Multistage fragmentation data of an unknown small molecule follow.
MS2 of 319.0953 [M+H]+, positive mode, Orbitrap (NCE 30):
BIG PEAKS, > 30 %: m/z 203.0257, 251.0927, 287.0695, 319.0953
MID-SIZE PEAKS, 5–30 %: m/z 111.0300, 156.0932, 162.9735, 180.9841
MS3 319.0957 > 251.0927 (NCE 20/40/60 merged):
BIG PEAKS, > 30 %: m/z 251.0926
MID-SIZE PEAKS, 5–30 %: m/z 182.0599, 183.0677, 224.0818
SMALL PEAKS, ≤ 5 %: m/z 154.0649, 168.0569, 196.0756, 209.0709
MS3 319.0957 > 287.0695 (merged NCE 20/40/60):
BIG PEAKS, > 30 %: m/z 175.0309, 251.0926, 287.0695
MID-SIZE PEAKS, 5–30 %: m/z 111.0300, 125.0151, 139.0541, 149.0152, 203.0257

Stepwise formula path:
C15H16ClN4O2+ -(CH5ClO)-> C14H11N4O+
C15H16ClN4O2+ -(CH4O)-> C14H12ClN4O+
FORMULA	C15H15ClN4O2
SMILES	CCC1=C(C(=O)OC)C(c2ccccc2Cl)N2NC=NC2=N1
